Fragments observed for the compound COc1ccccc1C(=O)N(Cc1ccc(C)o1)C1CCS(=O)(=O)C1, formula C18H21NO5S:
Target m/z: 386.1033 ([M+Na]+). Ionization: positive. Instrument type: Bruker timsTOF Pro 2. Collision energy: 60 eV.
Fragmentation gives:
{"ms2": [[95.0492,1000],[95.0529,371],[110.9984,177],[135.0449,300],[189.0531,102],[205.0446,289]]}
Collision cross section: 190.4
